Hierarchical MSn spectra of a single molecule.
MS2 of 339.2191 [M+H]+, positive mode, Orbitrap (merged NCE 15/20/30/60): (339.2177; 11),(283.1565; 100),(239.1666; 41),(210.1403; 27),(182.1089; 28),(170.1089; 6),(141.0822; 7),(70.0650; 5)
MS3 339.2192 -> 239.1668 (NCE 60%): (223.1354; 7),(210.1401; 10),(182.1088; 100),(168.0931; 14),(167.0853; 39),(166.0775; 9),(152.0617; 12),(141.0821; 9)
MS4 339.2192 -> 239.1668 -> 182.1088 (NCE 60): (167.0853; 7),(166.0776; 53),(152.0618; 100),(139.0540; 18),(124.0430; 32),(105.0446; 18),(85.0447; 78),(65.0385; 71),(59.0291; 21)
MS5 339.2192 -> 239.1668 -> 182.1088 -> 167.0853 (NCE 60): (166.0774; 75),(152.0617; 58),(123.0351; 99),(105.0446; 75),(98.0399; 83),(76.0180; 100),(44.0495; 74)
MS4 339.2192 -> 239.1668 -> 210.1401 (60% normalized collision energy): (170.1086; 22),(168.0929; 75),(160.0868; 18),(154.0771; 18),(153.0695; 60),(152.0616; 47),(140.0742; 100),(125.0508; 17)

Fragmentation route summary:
C17H28FN4O2+ -(C5H8O2)-> C12H20FN4+ -(C3H7N)-> C9H13FN3+ -(CH3)-> C8H10FN3+
C17H28FN4O2+ -(C5H8O2)-> C12H20FN4+ -(CH3N)-> C11H17FN3+
- Molecular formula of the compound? C17H27FN4O2
- Propose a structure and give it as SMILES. CC(C)c1ncnc(N(C)CC2CN(C(=O)OC(C)(C)C)C2)c1F
